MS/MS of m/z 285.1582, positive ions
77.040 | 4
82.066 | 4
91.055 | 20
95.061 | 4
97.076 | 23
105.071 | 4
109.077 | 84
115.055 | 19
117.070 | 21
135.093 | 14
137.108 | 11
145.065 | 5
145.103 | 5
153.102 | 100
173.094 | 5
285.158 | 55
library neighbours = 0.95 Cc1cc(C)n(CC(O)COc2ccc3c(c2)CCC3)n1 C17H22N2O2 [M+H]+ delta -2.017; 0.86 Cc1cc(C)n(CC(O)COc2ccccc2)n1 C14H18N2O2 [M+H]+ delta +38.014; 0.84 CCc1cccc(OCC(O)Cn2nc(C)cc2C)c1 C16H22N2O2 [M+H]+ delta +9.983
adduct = [M+Na]+
candidate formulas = C12H23FN2O3 (-1.1 ppm), C13H27O3P (-3.1 ppm), C15H22N2O2 (+3.2 ppm), C10H23ClN6 (+6.5 ppm), C12H26N2O2S (-9.6 ppm); 8 CHNOPSFCl formulas within 10 ppm
formula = C15H22N2O2
precursor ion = C15H22N2NaO2+
fragments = 153.102 C8H13N2O+, 109.077 C6H9N2+, 97.076 C5H9N2+
diagnostic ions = 77.040 = phenyl
groups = urea, benzene ring
smiles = Cc1cccc(OCCNC(=O)NC2CCCC2)c1
name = 3-cyclopentyl-1-[2-(3-methylphenoxy)ethyl]urea
instrument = Bruker timsTOF Pro 2
collision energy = stepped 20/40/60 eV
ccs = 173.4
